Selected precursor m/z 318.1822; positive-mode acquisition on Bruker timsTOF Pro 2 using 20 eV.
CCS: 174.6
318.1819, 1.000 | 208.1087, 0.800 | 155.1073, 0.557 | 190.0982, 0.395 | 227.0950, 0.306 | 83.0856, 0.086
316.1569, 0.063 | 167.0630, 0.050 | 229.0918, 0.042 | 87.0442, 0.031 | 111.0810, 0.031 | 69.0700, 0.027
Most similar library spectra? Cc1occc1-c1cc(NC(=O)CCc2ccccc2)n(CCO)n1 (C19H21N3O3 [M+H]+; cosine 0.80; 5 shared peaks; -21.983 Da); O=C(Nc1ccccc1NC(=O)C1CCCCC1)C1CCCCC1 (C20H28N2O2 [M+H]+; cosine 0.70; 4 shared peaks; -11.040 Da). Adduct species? [M+H]+. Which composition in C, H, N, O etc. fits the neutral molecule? C17H23N3O3. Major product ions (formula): 190.0982 C10H12N3O+, 111.0810 C7H11O+, 83.0856 C6H11+. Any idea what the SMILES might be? C=C(C)CC(C)C(=O)Nc1cc(-c2ccoc2C)nn1CCO. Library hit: N-[1-(2-hydroxyethyl)-3-(2-methylfuran-3-yl)-1H-pyrazol-5-yl]-2,4-dimethylpent-4-enamide.
